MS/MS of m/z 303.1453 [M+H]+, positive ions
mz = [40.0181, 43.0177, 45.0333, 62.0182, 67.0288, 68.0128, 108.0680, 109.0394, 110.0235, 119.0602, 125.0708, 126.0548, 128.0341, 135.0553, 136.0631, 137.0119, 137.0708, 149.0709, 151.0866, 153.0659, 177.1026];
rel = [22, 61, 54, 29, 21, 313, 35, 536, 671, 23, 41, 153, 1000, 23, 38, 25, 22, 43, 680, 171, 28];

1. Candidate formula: C15H18N4O3
2. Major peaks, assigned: 153.0659 C7H9N2O2+, 151.0866 C8H11N2O+, 149.0709 C8H9N2O+, 136.0631 C7H8N2O+, 125.0708 C6H9N2O+, 110.0235 C5H4NO2+, 109.0394 C5H5N2O+, 68.0128 C3H2NO+
3. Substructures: amide; methoxy; pyridine; piperazine
4. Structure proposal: C(=O)(c1ncoc1C)N1CCN(c2cc(OC)ccn2)CC1
5. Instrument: Orbitrap ID-X
6. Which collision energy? 60% (normalized)
